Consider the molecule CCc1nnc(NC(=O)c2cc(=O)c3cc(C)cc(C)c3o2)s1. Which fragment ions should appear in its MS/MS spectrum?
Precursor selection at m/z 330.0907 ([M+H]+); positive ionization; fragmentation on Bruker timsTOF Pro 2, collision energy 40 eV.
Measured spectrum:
WEAK (up to 5%): 113.017 [C4H5N2S+]	129.070 [C10H9+]	260.039	216.067 [C12H10NO3+]	79.055. MEDIUM (5 to 30%): 156.023 [C5H6N3OS+]	105.070	117.071 [C9H9+]	215.082	243.114	160.076 [C10H10NO+]	119.086	161.060 [C10H9O2+]. STRONG (over 30%): 175.076 [C11H11O2+].
